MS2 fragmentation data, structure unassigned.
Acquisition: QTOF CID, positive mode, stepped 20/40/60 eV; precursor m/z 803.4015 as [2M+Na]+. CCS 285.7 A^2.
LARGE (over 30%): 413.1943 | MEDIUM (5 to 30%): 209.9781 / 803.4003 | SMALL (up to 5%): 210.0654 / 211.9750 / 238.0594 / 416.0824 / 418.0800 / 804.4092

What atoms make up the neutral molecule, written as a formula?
C23H26N4O2
Which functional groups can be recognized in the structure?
amide; benzene ring; pyrrolidine; pyrazole
What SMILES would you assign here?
CC(NC(=O)c1[nH]nc2ccccc12)C(=O)N1CC(c2ccccc2)C(C)(C)C1
Identity:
N-[1-(3,3-dimethyl-4-phenylpyrrolidin-1-yl)-1-oxopropan-2-yl]-2H-indazole-3-carboxamide
